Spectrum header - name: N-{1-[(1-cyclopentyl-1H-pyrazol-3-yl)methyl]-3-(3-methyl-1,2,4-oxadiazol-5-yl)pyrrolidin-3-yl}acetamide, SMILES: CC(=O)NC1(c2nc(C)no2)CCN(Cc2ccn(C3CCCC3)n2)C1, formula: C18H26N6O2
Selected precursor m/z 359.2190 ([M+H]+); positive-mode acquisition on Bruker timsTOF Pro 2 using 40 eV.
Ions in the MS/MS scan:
81.045 (100.0) <C4H5N2+>
83.060 (5.5) <C4H7N2+>
149.108 (80.6) <C9H13N2+>
Collision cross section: 189.2
